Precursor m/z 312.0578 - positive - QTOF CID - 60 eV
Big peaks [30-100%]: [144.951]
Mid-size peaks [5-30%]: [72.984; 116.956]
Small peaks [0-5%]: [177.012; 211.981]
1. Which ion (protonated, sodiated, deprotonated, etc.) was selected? [M+H]+
2. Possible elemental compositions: C13H14ClN3O2S (+3.2 ppm), C6H17Cl2FN5O2P (+7.8 ppm), C15H15Cl2NO2 (+8.2 ppm); 72 CHNOPSFCl formulas within 10 ppm
3. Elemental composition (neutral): C13H14ClN3O2S
4. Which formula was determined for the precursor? C13H15ClN3O2S+
5. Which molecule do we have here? 5-chloro-N-{1-[(oxolan-2-yl)methyl]-1H-pyrazol-4-yl}thiophene-2-carboxamide
6. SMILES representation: O=C(Nc1cnn(CC2CCCO2)c1)c1ccc(Cl)s1
